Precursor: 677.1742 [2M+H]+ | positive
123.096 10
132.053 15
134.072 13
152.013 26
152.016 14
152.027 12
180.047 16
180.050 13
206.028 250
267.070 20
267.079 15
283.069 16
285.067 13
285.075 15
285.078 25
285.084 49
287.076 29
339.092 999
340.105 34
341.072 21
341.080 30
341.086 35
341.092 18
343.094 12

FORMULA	C17H14N4O2S
RDBE	13
SMILES	O=C1CCSc2ccc(C(=O)Nc3ccc4[nH]ncc4c3)cc2N1
INSTRUMENT	Bruker timsTOF Pro 2
COLLISION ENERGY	20/40/60 eV combined
CCS	265.1
